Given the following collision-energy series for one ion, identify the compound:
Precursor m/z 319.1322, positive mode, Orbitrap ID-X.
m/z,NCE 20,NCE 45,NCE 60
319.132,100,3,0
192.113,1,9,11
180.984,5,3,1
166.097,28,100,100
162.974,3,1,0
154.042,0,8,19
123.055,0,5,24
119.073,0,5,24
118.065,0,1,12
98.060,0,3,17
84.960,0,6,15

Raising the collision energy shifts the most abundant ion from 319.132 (C16H20ClN4O+) to 166.097 (C8H12N3O+).
By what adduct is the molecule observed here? [M+H]+
Annotate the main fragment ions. 192.113 C10H14N3O+, 166.097 C8H12N3O+, 154.042 C8H9ClN+, 123.055 C6H7N2O+, 119.073 C8H9N+, 118.065 C8H8N+
Which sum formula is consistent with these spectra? C16H19ClN4O
Top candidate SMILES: C1CN(c2nc(=O)c(C)c(C)[nH]2)CCN1c1cccc(Cl)c1
